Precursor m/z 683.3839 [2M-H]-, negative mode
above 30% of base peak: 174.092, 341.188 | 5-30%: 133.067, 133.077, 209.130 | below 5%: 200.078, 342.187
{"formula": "C20H26N2O3", "smiles": "Cc1c(C(C)NC(=O)NC2CCCC3OCCC23)oc2ccccc12", "instrument": "Bruker timsTOF Pro 2", "collision_energy": "20/40/60 eV combined"}
